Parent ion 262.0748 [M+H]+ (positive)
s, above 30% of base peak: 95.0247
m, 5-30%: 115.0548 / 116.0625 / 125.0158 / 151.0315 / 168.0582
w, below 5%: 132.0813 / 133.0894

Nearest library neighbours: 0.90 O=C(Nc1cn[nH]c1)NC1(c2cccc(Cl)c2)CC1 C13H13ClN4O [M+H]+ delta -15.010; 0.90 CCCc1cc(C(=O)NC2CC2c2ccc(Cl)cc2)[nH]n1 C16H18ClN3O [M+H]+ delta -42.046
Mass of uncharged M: 261.0669
Formulas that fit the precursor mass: C5H14Cl2FN7 (+1.3 ppm), C13H12ClN3O (+2.4 ppm), C12H12N3O2P (+3.1 ppm), C6H9ClFN9 (+8.3 ppm), C9H16N3O2PS (-9.8 ppm); 26 CHNOPSFCl formulas within 10 ppm
Formula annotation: C13H12ClN3O
Fragment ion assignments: 168.0582 C9H11ClN+; 151.0315 C9H8Cl+; 116.0625 C9H8+; 115.0548 C9H7+; 95.0247 C4H3N2O+
SMILES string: O=C(NC1CC1c1cccc(Cl)c1)c1cc[nH]n1
Which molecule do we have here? N-[(1R,2S)-2-(3-chlorophenyl)cyclopropyl]-1H-pyrazole-3-carboxamide
MS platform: Bruker timsTOF Pro 2
Collision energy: 40 eV
Collision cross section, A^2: 162.7
